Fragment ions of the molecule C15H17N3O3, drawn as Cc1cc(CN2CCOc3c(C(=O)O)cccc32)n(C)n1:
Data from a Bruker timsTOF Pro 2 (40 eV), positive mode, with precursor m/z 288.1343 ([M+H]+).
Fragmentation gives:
HIGH (30-100%): 109.076 [C6H9N2+]
MID (5-30%): 97.076 [C5H9N2+] 148.039 [C8H6NO2+] 192.066 [C10H10NO3+]
LOW (0-5%): 164.035 [C8H6NO3+]
CCS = 170.0
